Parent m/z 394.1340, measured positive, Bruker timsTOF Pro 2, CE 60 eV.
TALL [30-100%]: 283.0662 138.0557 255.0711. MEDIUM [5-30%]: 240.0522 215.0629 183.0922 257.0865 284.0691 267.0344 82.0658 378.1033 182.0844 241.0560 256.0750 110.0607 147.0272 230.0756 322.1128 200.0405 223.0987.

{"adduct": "[M+H]+", "neutral_mass": "393.1259", "precursor_ion": "C20H20N5O2S+", "fragments": "378.1033 C19H16N5O2S+; 283.0662 C14H11N4OS+; 267.0344 C13H7N4OS+; 257.0865 C13H13N4S+; 255.0711 C13H11N4S+; 138.0557 C7H8NO2+; 110.0607 C6H8NO+; 82.0658 C5H8N+", "formula": "C20H19N5O2S", "rdbe": "14", "groups": "amide; benzene ring; imidazole; thiazole", "smiles": "CC(C)c1ocnc1C(=O)Nc1nc(-c2ccccc2)c(-c2nccn2C)s1", "name": "N-[5-(1-methyl-1H-imidazol-2-yl)-4-phenyl-1,3-thiazol-2-yl]-5-(propan-2-yl)-1,3-oxazole-4-carboxamide"}
